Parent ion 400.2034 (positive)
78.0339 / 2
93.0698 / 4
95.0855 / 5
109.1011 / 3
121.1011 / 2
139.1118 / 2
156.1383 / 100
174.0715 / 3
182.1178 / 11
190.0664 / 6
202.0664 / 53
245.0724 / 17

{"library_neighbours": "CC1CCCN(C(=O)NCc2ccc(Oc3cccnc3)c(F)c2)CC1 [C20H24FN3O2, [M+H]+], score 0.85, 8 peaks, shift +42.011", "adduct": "[M+H]+", "formula": "C22H26FN3O3", "fragments": "245.0724 C13H10FN2O2+, 202.0664 C12H9FNO+, 190.0664 C11H9FNO+, 182.1178 C10H16NO2+, 156.1383 C9H18NO+, 95.0855 C7H11+, 93.0698 C7H9+", "smiles": "C1CN(C(=O)NCc2ccc(Oc3cccnc3)c(F)c2)CC1C1CCOCC1", "instrument": "Orbitrap ID-X", "collision_energy": "NCE 45"}
